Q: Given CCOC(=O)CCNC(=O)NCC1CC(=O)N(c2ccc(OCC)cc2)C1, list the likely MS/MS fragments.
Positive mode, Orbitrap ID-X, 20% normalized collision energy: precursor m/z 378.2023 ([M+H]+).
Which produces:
big peaks (> 30 %): 118.086 [C5H12NO2+], 235.144 [C13H19N2O2+], 332.160 [C17H22N3O4+] | mid-size peaks (5–30 %): 261.123 [C14H17N2O3+], 278.150 [C14H20N3O3+], 290.150 [C15H20N3O3+], 378.202 [C19H28N3O5+] | small peaks (≤ 5 %): 72.044 [C3H6NO+]
